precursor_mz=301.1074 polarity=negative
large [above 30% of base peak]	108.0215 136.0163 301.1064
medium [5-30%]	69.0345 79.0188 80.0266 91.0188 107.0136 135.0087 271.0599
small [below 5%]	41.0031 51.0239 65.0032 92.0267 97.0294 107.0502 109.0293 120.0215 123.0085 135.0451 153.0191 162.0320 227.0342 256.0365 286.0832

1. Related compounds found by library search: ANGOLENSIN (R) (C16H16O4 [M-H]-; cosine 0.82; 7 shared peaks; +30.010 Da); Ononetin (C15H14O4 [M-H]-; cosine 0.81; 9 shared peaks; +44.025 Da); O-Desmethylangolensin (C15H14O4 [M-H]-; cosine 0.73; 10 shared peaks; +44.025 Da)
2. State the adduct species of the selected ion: [M-H]-
3. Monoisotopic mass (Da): 302.1154
4. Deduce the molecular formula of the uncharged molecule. C17H18O5
5. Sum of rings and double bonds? 9
6. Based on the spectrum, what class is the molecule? Phenylpropanoids and polyketides / Alpha-methyldeoxybenzoin flavonoids
7. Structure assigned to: 1-(2,4-dihydroxyphenyl)-2-(3,5-dimethoxyphenyl)propan-1-one
8. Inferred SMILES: COc1cc(OC)cc(C(C)C(=O)c2ccc(O)cc2O)c1
9. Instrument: Orbitrap ID-X, MSn scans merged into one pseudo-MS2
10. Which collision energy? stepped or merged NCE 20/40/45/60
